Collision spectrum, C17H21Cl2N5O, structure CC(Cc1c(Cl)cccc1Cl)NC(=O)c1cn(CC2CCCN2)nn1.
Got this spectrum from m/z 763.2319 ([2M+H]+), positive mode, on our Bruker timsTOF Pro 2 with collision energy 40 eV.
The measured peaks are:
peak_mz intensity annotation
151.087 100
84.081 70 C5H10N+
123.092 13
113.108 4
204.032 2
94.030 2
CCS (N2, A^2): 258.2
